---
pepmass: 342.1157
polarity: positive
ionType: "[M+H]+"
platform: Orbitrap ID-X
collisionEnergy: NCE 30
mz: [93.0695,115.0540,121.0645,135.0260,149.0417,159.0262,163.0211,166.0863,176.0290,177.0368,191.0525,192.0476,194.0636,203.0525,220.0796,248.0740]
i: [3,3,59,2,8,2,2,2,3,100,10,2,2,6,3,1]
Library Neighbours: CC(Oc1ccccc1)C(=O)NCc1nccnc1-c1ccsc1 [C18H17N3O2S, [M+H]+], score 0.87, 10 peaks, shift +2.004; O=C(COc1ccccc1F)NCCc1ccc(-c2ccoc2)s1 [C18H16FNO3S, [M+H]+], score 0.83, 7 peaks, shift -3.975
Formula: C19H19NO3S
Precursor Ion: C19H20NO3S+
Fragments: 177.0368 C10H9OS+; 176.0290 C10H8OS+; 149.0417 C9H9S+; 121.0645 C8H9O+
Groups: amide; benzene ring; furan; thiophene
Smiles: CC(Oc1ccccc1)C(=O)NCCc1ccc(-c2ccoc2)s1
